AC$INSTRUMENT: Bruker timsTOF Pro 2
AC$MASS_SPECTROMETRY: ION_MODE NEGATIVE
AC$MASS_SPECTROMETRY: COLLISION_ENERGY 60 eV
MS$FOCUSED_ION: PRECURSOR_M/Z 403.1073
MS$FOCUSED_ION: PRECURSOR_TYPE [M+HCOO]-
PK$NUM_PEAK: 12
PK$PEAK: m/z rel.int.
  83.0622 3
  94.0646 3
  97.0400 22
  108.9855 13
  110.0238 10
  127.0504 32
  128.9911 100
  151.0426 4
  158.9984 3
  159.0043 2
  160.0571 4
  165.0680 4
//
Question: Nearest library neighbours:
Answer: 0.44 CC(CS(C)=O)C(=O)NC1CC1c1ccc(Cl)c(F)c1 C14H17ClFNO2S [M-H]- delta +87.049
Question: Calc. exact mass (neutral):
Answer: 358.1096
Question: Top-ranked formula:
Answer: C16H20ClFN2O4
Question: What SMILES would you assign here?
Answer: COC(=O)CNC(=O)C(C)NC1CCOC1c1ccc(Cl)c(F)c1
